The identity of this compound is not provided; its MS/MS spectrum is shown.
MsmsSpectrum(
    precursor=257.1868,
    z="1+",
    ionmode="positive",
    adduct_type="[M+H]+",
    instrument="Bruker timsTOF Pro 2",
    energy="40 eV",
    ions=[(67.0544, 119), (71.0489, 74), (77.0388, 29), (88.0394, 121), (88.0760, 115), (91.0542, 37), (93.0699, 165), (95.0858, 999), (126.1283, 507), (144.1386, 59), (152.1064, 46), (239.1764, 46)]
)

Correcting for [M+H]+, the parent compound comes out at 257.1868 - 1.0073 = 256.1795 Da.
Mass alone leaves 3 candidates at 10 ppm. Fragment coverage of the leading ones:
C13H24N2O3 +3.2 ppm, 97%
C11H21FN6 -6.4 ppm, 93%
C13H24F4 -7.4 ppm, 0%
The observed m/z 88.0394 matches C3H6NO2+, which is contained in C13H24N2O3 and absent from C11H21FN6.
Fragment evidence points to C13H24N2O3; deviation +3.2 ppm, 3 rings plus double bonds.
Can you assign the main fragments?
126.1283 C8H16N+, loss of C5H9NO3
95.0858 C7H11+, loss of C6H14N2O3
93.0699 C7H9+, loss of C6H16N2O3
88.0760 C4H10NO+, loss of C9H15NO2
88.0394 C3H6NO2+, loss of C10H19NO
71.0489 C4H7O+, loss of C9H18N2O2
67.0544 C5H7+, loss of C8H18N2O3
Substructure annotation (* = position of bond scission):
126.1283 *C1CCCCC1CN(*)C
95.0858 *CC1CCCCC1*
93.0699 *CC1CCCCC1*
88.0760 *NC1CCOC1
The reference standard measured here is 1-[(2-hydroxycyclohexyl)methyl]-1-methyl-3-(oxolan-3-yl)urea, C13H24N2O3, CN(CC1CCCCC1O)C(=O)NC1CCOC1.
